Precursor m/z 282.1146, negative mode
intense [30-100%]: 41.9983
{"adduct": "[M-H]-", "formula": "C14H18FNO4", "smiles": "CC(C)(C)OC(=O)NC(CC(=O)O)c1ccc(F)cc1", "instrument": "Orbitrap ID-X", "collision_energy": "NCE 60%"}
